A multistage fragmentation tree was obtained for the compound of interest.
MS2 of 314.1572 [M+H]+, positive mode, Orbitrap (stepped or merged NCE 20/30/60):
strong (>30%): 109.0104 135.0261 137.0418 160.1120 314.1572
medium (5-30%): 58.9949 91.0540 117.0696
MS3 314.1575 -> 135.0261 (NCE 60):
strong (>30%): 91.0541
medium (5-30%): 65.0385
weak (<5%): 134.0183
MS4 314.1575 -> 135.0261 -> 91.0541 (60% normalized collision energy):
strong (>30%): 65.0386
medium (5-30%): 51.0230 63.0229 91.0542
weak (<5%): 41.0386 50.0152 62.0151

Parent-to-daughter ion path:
C19H24NOS+ -(C11H17NO)-> C8H7S+ -(CS)-> C7H7+
Formula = C19H23NOS
Smiles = c1ccc(SCCOCCN2CCc3ccccc3C2)cc1
